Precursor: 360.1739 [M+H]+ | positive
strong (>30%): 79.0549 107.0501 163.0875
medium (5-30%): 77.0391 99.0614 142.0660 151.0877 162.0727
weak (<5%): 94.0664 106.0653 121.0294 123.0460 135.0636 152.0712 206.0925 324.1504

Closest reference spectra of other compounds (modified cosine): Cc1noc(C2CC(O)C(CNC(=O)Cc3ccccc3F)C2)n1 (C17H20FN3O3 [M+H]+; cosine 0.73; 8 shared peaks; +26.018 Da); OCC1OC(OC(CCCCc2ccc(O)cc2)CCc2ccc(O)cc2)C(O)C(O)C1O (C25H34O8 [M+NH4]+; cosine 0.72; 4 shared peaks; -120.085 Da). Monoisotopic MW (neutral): 359.1657. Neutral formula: C16H23F2N3O4. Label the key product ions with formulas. 162.0727 C7H10F2NO+, 99.0614 C6H8F+, 77.0391 C6H5+. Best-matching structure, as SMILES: Cc1noc(C2CC(O)C(CNC(=O)C(F)(F)C3CCOCC3)C2)n1. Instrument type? Bruker timsTOF Pro 2. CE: 40 eV. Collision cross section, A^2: 176.6.
